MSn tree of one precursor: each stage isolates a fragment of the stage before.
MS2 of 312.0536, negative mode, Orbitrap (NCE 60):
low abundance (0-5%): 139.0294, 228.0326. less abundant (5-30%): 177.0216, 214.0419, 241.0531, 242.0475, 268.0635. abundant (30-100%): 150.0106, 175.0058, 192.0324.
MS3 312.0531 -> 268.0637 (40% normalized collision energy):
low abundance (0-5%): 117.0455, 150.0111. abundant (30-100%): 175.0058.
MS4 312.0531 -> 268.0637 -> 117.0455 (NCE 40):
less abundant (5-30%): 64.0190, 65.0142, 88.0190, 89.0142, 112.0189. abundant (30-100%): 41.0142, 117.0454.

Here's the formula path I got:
C16H11ClN3O2- -(CO2)-> C15H11ClN3-
Question: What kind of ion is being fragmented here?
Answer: [M-H]-
Question: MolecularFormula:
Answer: C16H12ClN3O2
Question: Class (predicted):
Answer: Organoheterocyclic compounds > Azoles > Pyrazoles
Question: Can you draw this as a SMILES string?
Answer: Nc1c(-c2ccc(Cl)cc2)cnn1-c1ccc(C(=O)O)cc1
